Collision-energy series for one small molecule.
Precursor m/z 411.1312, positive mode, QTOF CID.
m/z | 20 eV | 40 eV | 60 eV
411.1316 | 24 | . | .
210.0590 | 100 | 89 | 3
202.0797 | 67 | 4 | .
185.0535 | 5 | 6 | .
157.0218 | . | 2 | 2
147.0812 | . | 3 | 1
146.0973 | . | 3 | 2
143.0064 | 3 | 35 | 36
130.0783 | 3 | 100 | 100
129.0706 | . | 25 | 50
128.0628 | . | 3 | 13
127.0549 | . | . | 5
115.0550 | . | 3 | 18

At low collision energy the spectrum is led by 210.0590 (C10H12NO2S+); at high energy, 130.0783 (C10H10+) takes over.
Question: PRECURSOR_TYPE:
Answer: [M+H]+
Question: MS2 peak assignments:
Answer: 210.0590 C10H12NO2S+; 202.0797 C10H14ClFN+; 130.0783 C10H10+
Question: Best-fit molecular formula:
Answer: C20H24ClFN2O2S
Question: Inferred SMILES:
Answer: CC(C)(CNC1CCCc2ccc(S(N)(=O)=O)cc21)c1cccc(Cl)c1F
